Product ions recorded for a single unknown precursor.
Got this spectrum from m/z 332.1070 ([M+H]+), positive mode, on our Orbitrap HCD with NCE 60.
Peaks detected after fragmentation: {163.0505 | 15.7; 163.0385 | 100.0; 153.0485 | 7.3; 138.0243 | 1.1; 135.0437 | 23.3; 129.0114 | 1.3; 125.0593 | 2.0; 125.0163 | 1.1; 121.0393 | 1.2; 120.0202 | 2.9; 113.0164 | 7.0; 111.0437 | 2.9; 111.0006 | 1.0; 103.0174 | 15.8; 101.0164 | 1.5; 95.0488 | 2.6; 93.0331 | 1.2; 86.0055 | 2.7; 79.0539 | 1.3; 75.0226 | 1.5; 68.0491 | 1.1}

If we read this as [M+H]+, the neutral should be 332.1070 - 1.0073 = 331.0997 Da.
Formula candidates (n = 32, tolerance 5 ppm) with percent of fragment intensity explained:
C13H18FN3O4S -1.5 ppm, 99%
C16H17N3O3S +2.0 ppm, 99%
C12H16F2N5O2P -3.8 ppm, 99%
C11H18ClN7OS +4.6 ppm, 99%
Tied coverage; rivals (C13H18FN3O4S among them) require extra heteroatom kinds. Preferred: C16H17N3O3S, +2.0 ppm, RDBE 10.
Fragment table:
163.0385 C9H7O3+, loss of C7H11N3S
153.0485 C7H9N2S+, loss of C9H9NO3
135.0437 C8H7O2+, loss of C8H11N3OS
113.0164 C4H5N2S+, loss of C12H13NO3
103.0174 C7H3O+, loss of C9H15N3O2S
Structure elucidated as C1CN(c2nccs2)CC1NC(=O)c1ccc(C(=O)OC)cc1; its formula is C16H17N3O3S.
Because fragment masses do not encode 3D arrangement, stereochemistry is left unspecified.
